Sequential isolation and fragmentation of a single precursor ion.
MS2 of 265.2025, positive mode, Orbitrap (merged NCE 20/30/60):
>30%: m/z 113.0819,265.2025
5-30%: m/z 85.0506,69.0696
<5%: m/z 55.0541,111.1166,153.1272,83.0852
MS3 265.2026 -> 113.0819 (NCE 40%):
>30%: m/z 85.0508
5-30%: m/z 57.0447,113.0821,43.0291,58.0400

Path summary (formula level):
C14H25N4O+ -(C10H16O)-> C4H9N4+
Q: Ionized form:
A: [M+H]+
Q: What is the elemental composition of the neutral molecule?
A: C14H24N4O
Q: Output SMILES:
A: c1nnc(NC(=O)CC2CCCCC2(C)C)n1CC
